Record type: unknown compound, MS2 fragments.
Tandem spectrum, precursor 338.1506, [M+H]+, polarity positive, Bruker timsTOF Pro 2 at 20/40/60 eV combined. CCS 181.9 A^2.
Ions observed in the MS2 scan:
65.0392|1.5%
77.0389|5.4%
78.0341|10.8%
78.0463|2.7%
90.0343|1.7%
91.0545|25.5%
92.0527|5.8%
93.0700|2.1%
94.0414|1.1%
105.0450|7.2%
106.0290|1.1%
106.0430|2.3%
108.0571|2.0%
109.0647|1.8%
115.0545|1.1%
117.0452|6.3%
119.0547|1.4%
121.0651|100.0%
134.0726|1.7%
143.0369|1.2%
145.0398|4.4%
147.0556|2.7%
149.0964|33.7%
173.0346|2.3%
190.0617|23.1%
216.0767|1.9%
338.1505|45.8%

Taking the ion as [M+H]+, the neutral mass is 338.1506 - 1.0073 = 337.1433 Da.
49 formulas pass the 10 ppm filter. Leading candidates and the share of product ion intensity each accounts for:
C12H19N9OS 0.0 ppm, 96%
C16H20FN3O4 -1.4 ppm, 97%
C19H19N3O3 +2.0 ppm, 96%
C12H16FN9O2 +6.6 ppm, 97%
C16H23N3O3S -8.0 ppm, 98%
Parsimony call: C19H19N3O3 (+2.0 ppm, RDBE 12) beats C16H23N3O3S, which covers the fragments equally but needs more heteroatom kinds.
Fragment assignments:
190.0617 C9H8N3O2+, loss of C10H12O
149.0964 C10H13O+, loss of C9H7N3O2
121.0651 C8H9O+, loss of C11H11N3O2
91.0545 C7H7+, loss of C12H13N3O3; benzyl/tropylium
78.0341 C5H4N+, loss of C14H16N2O3
Bond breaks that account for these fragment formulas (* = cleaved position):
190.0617 *NC(=O)c1cc(-c2ccccn2)no1
149.0964 *C(C)Cc1cccc(OC)c1
121.0651 *Cc1cccc(OC)c1
91.0545 *Cc1cccc(*)c1
The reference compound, COc1cccc(CC(C)NC(=O)c2cc(-c3ccccn3)no2)c1, has the formula C19H19N3O3.
